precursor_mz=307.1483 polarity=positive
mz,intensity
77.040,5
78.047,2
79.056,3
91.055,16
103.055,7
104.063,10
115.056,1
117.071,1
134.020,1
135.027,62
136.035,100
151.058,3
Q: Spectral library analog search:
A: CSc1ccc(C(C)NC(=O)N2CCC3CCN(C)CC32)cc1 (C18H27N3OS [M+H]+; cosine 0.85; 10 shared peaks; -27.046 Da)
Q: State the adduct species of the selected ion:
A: [M+H]+
Q: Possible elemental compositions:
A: C13H23FN2O3S (-1.0 ppm), C16H22N2O2S (+2.7 ppm), C11H23ClN6S (+5.5 ppm), C13H23F5S (-9.9 ppm); 34 CHNOPSFCl formulas within 10 ppm
Q: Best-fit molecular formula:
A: C16H22N2O2S
Q: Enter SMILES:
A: c1(SC)ccccc1C(C)NC(=O)NC1C=CC(CO)C1
Q: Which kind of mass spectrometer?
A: Bruker timsTOF Pro 2
Q: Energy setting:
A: 60 eV
Q: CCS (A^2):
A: 170.8
